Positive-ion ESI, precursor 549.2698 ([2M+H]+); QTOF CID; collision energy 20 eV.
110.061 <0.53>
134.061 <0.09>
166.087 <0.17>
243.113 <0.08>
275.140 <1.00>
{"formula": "C15H18N2O3", "precursor_ion": "C30H37N4O6+", "smiles": "COC(=O)c1ccc(NCc2c(C)noc2C)c(C)c1", "name": "methyl 4-{[(3,5-dimethyl-1,2-oxazol-4-yl)methyl]amino}-3-methylbenzoate"}
